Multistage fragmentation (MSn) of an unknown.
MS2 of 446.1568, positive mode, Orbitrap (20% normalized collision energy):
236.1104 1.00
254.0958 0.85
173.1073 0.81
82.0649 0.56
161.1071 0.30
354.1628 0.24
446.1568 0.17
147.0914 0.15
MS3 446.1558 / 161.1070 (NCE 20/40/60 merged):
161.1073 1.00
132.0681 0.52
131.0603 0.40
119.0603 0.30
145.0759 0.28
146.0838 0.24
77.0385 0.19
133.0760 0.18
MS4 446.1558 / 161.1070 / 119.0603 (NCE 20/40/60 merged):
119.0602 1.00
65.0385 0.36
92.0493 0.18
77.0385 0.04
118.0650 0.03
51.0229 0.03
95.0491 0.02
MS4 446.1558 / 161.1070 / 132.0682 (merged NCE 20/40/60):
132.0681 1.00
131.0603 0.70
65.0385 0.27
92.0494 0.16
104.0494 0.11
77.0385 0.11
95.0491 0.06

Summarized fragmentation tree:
C22H28N3O3S2+, minus C12H15NO3S2 gives C10H13N2+, minus C3H6 gives C7H7N2+
C22H28N3O3S2+, minus C12H15NO3S2 gives C10H13N2+, minus C2H5 gives C8H8N2+
- Precursor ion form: [M+H]+
- Give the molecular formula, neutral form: C22H27N3O3S2
- Canonical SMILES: CC(C)Sc1ccc(CC(=O)NCCN2c3ccccc3N(C3CC3)S2(=O)=O)cc1
